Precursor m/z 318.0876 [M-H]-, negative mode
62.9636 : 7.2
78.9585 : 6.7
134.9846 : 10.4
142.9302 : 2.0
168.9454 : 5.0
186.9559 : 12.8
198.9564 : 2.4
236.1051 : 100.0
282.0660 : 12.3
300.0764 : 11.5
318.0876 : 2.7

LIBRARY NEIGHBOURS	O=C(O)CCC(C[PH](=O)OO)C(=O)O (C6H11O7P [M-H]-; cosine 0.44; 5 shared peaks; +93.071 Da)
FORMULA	C9H23NO7P2
FRAGMENTS	300.0764 C9H20NO6P2-; 282.0660 C9H18NO5P2-; 236.1051 C9H19NO4P-; 186.9559 C2H5O6P2-; 168.9454 C2H3O5P2-; 134.9846 C3H4O4P-; 78.9585 O3P-; 62.9636 O2P-
NAME	Ibandronic Acid
SMILES	OP(=O)(O)C(O)(CCN(C)CCCCC)P(=O)(O)O
INSTRUMENT	Orbitrap ID-X
COLLISION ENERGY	NCE 30%
